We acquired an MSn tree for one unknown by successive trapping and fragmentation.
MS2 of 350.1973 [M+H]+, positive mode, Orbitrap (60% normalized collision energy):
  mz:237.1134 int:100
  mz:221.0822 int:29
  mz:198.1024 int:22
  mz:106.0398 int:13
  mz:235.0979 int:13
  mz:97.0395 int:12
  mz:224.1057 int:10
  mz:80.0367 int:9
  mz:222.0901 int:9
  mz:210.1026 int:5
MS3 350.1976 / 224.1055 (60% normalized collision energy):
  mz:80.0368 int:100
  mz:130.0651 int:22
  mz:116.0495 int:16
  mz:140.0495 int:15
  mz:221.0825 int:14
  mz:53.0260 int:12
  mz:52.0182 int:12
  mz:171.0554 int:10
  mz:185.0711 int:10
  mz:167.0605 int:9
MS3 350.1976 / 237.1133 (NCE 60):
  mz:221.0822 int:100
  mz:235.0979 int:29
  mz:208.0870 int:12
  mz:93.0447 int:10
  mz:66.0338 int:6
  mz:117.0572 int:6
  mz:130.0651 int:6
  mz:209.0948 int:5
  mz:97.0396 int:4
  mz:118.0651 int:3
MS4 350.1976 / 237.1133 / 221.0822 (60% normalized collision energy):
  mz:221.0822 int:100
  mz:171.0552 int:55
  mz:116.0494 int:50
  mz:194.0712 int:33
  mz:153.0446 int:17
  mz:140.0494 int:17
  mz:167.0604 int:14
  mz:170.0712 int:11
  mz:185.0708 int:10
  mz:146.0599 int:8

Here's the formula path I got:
C20H24N5O+, minus C7H12NO gives C13H12N4+
C20H24N5O+, minus C6H11NO gives C14H13N4+, minus CH4 gives C13H9N4+
{"formula": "C20H23N5O", "name": "N-(CYCLOPROPYLMETHYL)-3-{[2-(4-METHYLPHENYL)IMIDAZO[1,2-A]PYRAZIN-3-YL]AMINO}PROPANAMIDE", "smiles": "Cc1ccc(-c2nc3cnccn3c2NCCC(=O)NCC2CC2)cc1"}
